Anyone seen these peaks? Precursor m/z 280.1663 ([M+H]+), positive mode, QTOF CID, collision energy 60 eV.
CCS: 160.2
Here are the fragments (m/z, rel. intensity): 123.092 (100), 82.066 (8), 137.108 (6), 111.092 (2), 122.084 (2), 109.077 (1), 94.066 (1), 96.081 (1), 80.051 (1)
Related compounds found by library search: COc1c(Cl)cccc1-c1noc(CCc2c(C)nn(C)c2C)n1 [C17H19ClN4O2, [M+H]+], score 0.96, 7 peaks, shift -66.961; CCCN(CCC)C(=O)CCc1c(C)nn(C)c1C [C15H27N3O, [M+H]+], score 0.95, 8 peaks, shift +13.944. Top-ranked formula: C14H21N3O3. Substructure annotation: carboxylic acid, amide, pyrazole. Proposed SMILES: c1(C)nn(C)c(C)c1CCC(=O)N(CC(=O)O)C1CC1. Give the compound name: 2-[N-cyclopropyl-3-(1,3,5-trimethyl-1H-pyrazol-4-yl)propanamido]acetic acid.
